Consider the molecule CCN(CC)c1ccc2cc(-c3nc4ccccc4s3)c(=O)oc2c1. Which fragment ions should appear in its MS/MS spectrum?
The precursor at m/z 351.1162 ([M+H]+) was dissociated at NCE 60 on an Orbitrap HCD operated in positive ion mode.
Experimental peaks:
351.117(13) [C20H19N2O2S+],321.070(9) [C18H13N2O2S+],307.054(100) [C17H11N2O2S+],293.051(6),
279.059(8) [C16H11N2OS+],263.064(5) [C16H11N2S+],251.064(3) [C15H11N2S+],224.053(2),
223.045(7)
